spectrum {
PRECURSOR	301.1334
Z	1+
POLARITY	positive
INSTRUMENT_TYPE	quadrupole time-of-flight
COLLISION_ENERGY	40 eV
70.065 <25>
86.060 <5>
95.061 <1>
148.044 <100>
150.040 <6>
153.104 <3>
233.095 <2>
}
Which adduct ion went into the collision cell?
[M+H]+
Loss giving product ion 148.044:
C7H11N3O
Molecular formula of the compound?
C12H20N4O3S
Any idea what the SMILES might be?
CC(Cn1cccn1)NC(=O)C1CCCN1S(C)(=O)=O
